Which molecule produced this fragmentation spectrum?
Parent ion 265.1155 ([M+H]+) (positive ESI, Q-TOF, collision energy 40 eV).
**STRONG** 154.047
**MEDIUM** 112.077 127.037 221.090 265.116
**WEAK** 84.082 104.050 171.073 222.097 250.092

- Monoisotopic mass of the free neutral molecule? 264.1074
- Elemental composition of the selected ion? C14H15F2N2O+
- Fragment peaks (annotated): 222.097 C12H12F2N2+, 221.090 C12H11F2N2+, 127.037 C7H5F2+
- What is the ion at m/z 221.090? C12H11F2N2+
- Assign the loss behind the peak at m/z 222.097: C2H3O
- Formula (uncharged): C14H14F2N2O
- Double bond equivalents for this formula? 8
- Which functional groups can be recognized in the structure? benzene ring, pyrimidine
- What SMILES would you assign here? CCc1nc(-c2ccc(C(F)F)cc2)[nH]c(=O)c1C
